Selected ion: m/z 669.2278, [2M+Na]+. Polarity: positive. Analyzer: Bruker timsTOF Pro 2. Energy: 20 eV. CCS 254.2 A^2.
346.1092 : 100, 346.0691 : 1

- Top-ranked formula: C16H21NO4S
- Peak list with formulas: 346.1092 C16H21NNaO4S+
